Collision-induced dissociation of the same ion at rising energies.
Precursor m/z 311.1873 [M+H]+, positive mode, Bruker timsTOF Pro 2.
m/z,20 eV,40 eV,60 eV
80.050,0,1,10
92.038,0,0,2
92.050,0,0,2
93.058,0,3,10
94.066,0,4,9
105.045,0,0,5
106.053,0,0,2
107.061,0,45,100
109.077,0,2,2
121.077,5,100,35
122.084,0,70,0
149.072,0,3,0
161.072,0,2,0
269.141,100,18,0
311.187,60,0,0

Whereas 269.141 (C15H17N4O+) is the most intense fragment under gentle conditions, 107.061 (C6H7N2+) prevails under harsh ones.
FRAGMENTS: 269.141 C15H17N4O+; 122.084 C7H10N2+; 121.077 C7H9N2+; 107.061 C6H7N2+; 93.058 C6H7N+; 80.050 C5H6N+
FORMULA: C18H22N4O
SMILES: CC(C)N(C)c1ccc(CNc2ccc3c(c2)C(=O)NC3)cn1
